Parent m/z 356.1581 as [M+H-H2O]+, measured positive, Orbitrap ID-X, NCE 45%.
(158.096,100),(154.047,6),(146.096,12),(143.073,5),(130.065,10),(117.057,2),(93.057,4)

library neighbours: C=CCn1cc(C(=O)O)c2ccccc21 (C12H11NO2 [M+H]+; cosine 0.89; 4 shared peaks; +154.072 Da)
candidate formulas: C17H22F3N3O3 (+0.2 ppm), C13H28ClN3O7 (-0.5 ppm), C12H23ClF3N7O (+2.5 ppm), C20H24FN3OS (-2.7 ppm); 41 CHNOPSFCl formulas within 5 ppm
formula: C17H22F3N3O3
groups: amide, alcohol, pyridine, piperidine, trifluoromethyl
smiles: CC(C)(NC(=O)C(F)(F)F)C(=O)N1CCC(O)(Cc2ccccn2)CC1
